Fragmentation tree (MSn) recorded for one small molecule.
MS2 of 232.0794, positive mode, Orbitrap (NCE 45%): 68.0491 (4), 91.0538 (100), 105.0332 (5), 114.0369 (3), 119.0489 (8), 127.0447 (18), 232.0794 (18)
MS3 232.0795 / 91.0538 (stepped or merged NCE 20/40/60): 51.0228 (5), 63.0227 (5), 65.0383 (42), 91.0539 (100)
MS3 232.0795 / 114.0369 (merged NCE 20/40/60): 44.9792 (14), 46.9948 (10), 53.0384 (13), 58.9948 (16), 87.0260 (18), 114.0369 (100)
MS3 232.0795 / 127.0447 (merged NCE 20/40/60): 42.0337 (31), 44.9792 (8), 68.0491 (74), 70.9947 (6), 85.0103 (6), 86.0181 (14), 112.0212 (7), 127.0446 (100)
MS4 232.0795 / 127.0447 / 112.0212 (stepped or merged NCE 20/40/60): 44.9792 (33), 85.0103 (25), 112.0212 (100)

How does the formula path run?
C13H14NOS+, minus C6H7NOS gives C7H7+
C13H14NOS+, minus C8H6O gives C5H8NS+
C13H14NOS+, minus C7H5O gives C6H9NS+, minus CH3 gives C5H6NS+
Ionized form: [M]+
Formula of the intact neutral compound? C13H14NOS+
Exam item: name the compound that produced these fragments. Alagebrium
Assigned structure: Cc1sc[n+](CC(=O)c2ccccc2)c1C
